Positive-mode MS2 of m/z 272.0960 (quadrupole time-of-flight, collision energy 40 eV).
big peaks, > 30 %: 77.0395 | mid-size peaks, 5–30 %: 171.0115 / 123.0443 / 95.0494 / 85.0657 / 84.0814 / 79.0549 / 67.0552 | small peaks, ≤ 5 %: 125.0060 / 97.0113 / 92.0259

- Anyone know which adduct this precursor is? [M+H]+
- MONOISOTOPIC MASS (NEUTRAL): 271.0878
- Formulas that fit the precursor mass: C12H15ClFN3O (-0.2 ppm), C12H17NO4S (+3.3 ppm), C9H16ClF2N3O2 (-4.4 ppm); 22 CHNOPSFCl formulas within 10 ppm
- Which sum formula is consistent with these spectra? C12H17NO4S
- Annotate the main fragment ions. 85.0657 C5H9O+, 79.0549 C6H7+, 77.0395 C6H5+
- Anything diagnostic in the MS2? 77.0395 = phenyl
- Give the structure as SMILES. COc1ccccc1S(=O)(=O)NC1CCCOC1
